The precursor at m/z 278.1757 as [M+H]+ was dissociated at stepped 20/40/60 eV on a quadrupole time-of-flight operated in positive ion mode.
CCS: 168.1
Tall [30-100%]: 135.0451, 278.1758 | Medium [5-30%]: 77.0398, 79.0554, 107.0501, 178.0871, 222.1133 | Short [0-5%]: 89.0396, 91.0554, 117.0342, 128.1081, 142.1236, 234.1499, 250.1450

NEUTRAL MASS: 277.1678
FRAGMENTS: 222.1133 C12H16NO3+, 178.0871 C10H12NO2+, 135.0451 C8H7O2+, 107.0501 C7H7O+, 91.0554 C7H7+, 89.0396 C7H5+, 79.0554 C6H7+, 77.0398 C6H5+
FORMULA: C16H23NO3
RDBE: 6
SMILES: CC(C)C1CN(Cc2cccc(C(=O)O)c2)CCCO1
